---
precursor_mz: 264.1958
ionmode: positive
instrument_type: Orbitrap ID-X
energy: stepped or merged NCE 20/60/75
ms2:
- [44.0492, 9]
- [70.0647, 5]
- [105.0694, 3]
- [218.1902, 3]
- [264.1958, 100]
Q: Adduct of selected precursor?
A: [M+H]+
Q: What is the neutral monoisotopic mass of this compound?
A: 263.1885
Q: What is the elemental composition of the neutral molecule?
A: C16H25NO2
Q: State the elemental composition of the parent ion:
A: C16H26NO2+
Q: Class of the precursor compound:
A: Organoheterocyclic compounds > Indoles and derivatives
Q: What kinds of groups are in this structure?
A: lactone; tertiary amine; pyrrolidine
Q: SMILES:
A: CC(C)C1C2OC(=O)C1C1CCC3CN(C)C2C31C
Q: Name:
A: Dendrobine
